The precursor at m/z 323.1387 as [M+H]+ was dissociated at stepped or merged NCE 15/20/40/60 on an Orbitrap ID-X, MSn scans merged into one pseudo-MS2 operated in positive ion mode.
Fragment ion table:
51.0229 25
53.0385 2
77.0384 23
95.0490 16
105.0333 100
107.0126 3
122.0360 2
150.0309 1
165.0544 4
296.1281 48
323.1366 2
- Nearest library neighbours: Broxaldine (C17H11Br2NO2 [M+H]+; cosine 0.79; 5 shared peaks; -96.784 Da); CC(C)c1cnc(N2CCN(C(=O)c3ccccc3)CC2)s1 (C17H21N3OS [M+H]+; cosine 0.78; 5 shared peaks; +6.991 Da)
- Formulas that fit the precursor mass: C17H20F2N2S (-0.3 ppm), C19H18N2O3 (-1.0 ppm), C14H19ClN6O (+1.7 ppm), C14H18F4N2O2 (+3.1 ppm); 24 CHNOPSFCl formulas within 5 ppm
- Predicted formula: C19H18N2O3
- What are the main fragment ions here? 296.1281 C18H18NO3+; 105.0333 C7H5O+; 95.0490 C6H7O+; 77.0384 C6H5+
- Substructure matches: amide; methoxy; nitrile; benzene ring
- Deduced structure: COc1cc2c(cc1OC)C(C#N)N(C(=O)c1ccccc1)CC2
